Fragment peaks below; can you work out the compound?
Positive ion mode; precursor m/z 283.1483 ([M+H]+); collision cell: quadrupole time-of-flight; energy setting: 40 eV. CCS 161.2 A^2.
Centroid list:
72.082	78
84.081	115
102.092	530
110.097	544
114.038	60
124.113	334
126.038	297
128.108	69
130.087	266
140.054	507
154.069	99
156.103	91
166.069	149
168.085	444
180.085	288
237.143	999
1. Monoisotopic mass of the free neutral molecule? 282.1402
2. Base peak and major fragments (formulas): 237.143 C13H21N2S+; 180.085 C10H14NS+; 168.085 C9H14NS+; 140.054 C7H10NS+; 126.038 C6H8NS+; 124.113 C8H14N+; 110.097 C7H12N+; 102.092 C5H12NO+
3. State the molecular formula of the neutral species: C14H22N2O2S
4. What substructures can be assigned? carboxylic acid, tertiary amine, piperidine, thiazole
5. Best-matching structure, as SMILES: CCC(C(=O)O)N1CCCC(c2nc(C)c(C)s2)C1
